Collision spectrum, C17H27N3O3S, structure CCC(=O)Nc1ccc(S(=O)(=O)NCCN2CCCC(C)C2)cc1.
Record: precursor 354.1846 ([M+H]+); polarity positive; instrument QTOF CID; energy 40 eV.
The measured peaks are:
dominant (over 30%): m/z 112.1126 [C7H14N+], 126.1284 [C8H16N+], 148.0767 [C9H10NO+], 212.0386 [C9H10NO3S+]
intermediate (5 to 30%): m/z 83.0860 [C6H11+], 100.1124 [C6H14N+], 108.0451, 156.0120 [C6H6NO2S+], 255.0806 [C11H15N2O3S+], 354.1852 [C17H28N3O3S+]
minor (up to 5%): m/z 92.0498 [C6H6N+], 98.0971 [C6H12N+], 164.0709, 176.0832, 205.1006 [C8H17N2O2S+]
